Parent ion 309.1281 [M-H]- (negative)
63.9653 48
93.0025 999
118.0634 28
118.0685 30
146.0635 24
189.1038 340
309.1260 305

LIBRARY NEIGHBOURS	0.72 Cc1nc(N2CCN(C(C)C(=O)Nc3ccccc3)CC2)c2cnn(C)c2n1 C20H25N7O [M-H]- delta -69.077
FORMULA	C15H22N2O3S
PRECURSOR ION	C15H21N2O3S-
FRAGMENTS	189.1038 C11H13N2O-; 118.0685 C5H12NS-; 93.0025 C2H5O2S-
SMILES	CCS(=O)(=O)C1CN(CC(=O)NCc2cccc(C)c2)C1
INSTRUMENT	Bruker timsTOF Pro 2
COLLISION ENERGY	20 eV
CCS	175.1
